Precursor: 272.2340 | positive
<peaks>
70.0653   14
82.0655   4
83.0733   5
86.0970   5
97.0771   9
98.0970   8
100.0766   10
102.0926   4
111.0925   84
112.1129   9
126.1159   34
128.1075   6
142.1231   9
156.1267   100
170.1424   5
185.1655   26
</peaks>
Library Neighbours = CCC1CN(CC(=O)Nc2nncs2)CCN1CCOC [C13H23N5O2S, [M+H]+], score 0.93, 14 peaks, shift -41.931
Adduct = [M+H]+
Formula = C14H29N3O2
Fragments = 156.1267 C8H16N2O+, 126.1159 C7H14N2+, 111.0925 C6H11N2+
Smiles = CCC1CN(CCC(=O)N(C)C)CCN1CCOC
Instrument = Bruker timsTOF Pro 2
Collision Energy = 40 eV
Ccs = 166.9
